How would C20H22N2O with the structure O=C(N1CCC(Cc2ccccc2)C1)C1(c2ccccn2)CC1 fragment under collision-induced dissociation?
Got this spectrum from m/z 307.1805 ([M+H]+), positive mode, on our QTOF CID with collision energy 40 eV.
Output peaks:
strong (>30%): 146.0611 [C9H8NO+] 118.0661 [C8H8N+]
medium (5-30%): 117.0583 [C8H7N+] 91.0550 [C7H7+]
Collision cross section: 173.6
